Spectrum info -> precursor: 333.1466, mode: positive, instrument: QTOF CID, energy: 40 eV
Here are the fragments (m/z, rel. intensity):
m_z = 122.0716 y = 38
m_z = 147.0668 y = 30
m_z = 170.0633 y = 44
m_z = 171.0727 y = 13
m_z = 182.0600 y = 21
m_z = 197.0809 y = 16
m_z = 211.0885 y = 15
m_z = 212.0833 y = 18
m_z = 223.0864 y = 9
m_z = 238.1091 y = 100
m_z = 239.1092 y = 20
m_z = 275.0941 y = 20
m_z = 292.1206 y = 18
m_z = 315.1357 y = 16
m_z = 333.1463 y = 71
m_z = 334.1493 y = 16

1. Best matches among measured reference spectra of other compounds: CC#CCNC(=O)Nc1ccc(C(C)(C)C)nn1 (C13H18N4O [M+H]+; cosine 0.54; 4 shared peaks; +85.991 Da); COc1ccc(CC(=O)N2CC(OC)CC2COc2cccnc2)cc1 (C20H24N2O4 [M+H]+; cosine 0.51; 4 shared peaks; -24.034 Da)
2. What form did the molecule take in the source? [M+H]+
3. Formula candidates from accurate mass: C18H16N6O (+2.3 ppm), C18H24N2S2 (+3.7 ppm), C10H20F4N6S (-3.9 ppm); 58 CHNOPSFCl formulas within 10 ppm
4. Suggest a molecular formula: C18H16N6O
5. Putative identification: 1,6-dimethyl-N-[3-(pyridin-2-yloxy)phenyl]-1H-pyrazolo[3,4-d]pyrimidin-4-amine
6. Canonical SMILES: c1ccc(Oc2ccccn2)cc1Nc1nc(C)nc2c1cnn2C
